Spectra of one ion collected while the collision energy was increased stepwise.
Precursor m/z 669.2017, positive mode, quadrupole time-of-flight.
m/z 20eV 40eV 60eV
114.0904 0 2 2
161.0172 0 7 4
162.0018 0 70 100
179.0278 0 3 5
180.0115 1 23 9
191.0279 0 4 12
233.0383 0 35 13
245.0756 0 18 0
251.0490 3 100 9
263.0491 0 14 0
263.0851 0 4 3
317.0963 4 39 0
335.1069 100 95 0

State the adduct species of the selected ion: [2M+H]+
Predicted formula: C16H18N2O4S
Please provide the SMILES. O=C(O)CCN(C(=O)c1cccc2scnc12)C1CCOCC1
